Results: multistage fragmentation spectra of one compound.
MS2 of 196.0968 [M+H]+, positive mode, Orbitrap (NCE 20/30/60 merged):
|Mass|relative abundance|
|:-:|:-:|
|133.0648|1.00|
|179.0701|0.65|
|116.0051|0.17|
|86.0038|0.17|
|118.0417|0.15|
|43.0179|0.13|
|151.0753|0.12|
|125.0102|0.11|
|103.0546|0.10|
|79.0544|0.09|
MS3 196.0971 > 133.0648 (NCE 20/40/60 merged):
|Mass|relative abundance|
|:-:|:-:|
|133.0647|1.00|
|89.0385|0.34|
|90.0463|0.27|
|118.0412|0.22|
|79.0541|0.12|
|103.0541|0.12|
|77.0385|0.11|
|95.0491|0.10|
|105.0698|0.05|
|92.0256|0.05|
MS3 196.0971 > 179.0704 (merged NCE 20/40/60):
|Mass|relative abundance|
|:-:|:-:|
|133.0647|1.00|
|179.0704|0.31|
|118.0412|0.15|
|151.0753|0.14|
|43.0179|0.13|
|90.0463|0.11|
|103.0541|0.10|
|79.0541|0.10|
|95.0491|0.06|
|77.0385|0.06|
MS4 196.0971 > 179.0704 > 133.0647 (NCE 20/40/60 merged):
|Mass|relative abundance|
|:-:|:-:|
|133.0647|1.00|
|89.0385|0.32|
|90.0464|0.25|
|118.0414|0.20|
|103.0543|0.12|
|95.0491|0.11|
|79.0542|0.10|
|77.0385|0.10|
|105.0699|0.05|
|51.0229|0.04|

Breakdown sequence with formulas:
C10H14NO3+ -(CH5NO2)-> C9H9O+
C10H14NO3+ -(H3N)-> C10H11O3+ -(CH2O2)-> C9H9O+
Question: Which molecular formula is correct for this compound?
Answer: C10H13NO3
Question: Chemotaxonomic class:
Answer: Carboxylic acids and derivatives
Question: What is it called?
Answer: 2-amino-2-(4-methoxyphenyl)propanoic acid
Question: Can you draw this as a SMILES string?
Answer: OC(=O)C(C)(N)c1ccc(OC)cc1
